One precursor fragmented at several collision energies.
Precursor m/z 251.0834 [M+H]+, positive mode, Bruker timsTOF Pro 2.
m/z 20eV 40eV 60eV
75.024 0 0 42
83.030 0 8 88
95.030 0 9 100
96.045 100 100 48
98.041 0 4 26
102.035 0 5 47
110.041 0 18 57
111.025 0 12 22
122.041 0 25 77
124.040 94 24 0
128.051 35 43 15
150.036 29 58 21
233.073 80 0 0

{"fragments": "233.073 C12H10FN2O2+; 150.036 C8H5FNO+; 128.051 C6H7FNO+; 124.040 C6H6NO2+; 122.041 C7H5FN+; 111.025 C6H4FO+; 110.041 C6H5FN+; 98.041 C5H5FN+", "formula": "C12H11FN2O3", "smiles": "Cc1cc(CC(=O)Nc2cc(F)ccc2O)no1"}
